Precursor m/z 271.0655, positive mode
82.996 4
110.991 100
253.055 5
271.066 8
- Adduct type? [M+H]+
- So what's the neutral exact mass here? 270.0575
- Possible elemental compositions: C13H10N4OS (+2.6 ppm), C9H18O5S2 (-5.0 ppm), C12H14O5S (+7.5 ppm); 33 CHNOPSFCl formulas within 10 ppm
- Deduce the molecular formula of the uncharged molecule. C13H10N4OS
- Fragmentation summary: 253.055 C13H9N4S+; 110.991 C5H3OS+; 82.996 C4H3S+
- Write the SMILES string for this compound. O=C(Nc1ccccc1-n1cncn1)c1cccs1
- Instrument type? Bruker timsTOF Pro 2
- Energy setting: 20/40/60 eV combined
- CCS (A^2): 159.8
